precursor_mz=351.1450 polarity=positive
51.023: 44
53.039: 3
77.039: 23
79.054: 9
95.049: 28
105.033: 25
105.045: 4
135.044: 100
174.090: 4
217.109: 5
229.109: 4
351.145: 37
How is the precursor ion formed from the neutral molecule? [M+H]+
Possible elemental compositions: C19H18N4O3 (-0.5 ppm), C11H20ClFN8O2 (-1.3 ppm), C12H23F4N2O3P (-1.5 ppm), C15H22F3N2O2P (+1.8 ppm), C9H24FN4O7P (+3.0 ppm); 36 CHNOPSFCl formulas within 5 ppm
Write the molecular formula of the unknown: C19H18N4O3
What's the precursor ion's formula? C19H19N4O3+
Can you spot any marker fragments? 135.044 = methylenedioxybenzyl or methoxybenzoyl; 77.039 = phenyl
Enter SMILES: COc1cccc(-c2cc(NCc3ccc4c(c3)OCO4)nc(N)n2)c1
Which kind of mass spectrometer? Orbitrap ID-X, MSn scans merged into one pseudo-MS2
Energy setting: stepped or merged NCE 20/40/45/60
